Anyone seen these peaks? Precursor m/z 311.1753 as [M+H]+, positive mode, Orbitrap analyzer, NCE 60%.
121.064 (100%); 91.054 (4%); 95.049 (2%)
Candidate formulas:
C19H22N2O2 (-0.3 ppm), C11H26N4O4S (+1.8 ppm), C14H25F3N2S (-3.3 ppm); 13 CHNOPSFCl formulas within 5 ppm
Candidate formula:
C19H22N2O2
What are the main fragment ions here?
121.064 C8H9O+, 91.054 C7H7+
In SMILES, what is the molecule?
COc1ccc(CN2CC3CC(C2)c2cccc(=O)n2C3)cc1
